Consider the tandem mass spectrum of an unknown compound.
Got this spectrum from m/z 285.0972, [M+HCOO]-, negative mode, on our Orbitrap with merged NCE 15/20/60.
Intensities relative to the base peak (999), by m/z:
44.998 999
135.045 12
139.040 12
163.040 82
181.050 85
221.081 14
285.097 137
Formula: C12H16O5
Class: Carbonyl compounds
Groups: ketone, alcohol, epoxide
Smiles: C(C)(C)(O)C1OC1C1=CC(=O)C2(C)OC2C1O
Name: Acremine I
